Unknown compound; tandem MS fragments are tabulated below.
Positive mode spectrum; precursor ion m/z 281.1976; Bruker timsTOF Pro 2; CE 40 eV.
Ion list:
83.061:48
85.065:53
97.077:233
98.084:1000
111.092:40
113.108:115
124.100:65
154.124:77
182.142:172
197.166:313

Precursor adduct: [M+H]+. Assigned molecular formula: C14H24N4O2. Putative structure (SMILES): Cc1noc(C2CN(CC3CCCCO3)CCN2C)n1.
